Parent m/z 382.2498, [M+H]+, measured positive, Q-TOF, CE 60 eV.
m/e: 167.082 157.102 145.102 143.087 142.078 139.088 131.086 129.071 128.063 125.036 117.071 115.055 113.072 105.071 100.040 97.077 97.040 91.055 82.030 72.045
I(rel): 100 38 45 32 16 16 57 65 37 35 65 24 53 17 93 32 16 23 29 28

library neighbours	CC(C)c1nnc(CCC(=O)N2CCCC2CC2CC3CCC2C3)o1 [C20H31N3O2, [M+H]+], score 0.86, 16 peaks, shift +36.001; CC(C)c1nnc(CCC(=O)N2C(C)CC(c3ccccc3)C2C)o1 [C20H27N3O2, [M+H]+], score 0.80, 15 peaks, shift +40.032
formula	C23H31N3O2
precursor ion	C23H32N3O2+
fragments	167.082 C8H11N2O2+, 157.102 C12H13+, 145.102 C11H13+, 131.086 C10H11+, 129.071 C10H9+, 128.063 C10H8+, 117.071 C9H9+, 113.072 C5H9N2O+
smiles	CC(C)c1nnc(CCC(=O)N2CCCC3(CCCCc4ccccc43)C2)o1
